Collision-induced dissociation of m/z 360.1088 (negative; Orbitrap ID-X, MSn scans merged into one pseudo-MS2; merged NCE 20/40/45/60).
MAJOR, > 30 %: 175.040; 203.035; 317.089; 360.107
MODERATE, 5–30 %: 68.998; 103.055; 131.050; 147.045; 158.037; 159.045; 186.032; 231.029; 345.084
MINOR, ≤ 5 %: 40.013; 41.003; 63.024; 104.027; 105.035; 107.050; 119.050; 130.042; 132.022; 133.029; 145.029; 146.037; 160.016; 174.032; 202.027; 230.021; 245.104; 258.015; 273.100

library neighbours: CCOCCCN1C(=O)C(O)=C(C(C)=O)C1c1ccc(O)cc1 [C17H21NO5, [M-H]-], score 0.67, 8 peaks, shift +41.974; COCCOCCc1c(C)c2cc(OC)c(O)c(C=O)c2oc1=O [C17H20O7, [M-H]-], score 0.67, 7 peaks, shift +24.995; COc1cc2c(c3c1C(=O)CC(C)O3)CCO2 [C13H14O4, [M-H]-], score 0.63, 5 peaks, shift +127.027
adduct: [M-H]-
candidate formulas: C18H19NO7 (-0.2 ppm), C19H18ClF2N3 (+1.0 ppm), C13H22F3NO5S (-2.8 ppm), C17H17F2N5S (-3.3 ppm); 46 CHNOPSFCl formulas within 5 ppm
formula: C18H19NO7
name: 7-Hydroxy-6-methoxy-4-methyl-3-(2-morpholino-2-oxoethyl)-2-oxo-2H-chromene-8-carbaldehyde
smiles: COc1cc2c(C)c(CC(=O)N3CCOCC3)c(=O)oc2c(C=O)c1O
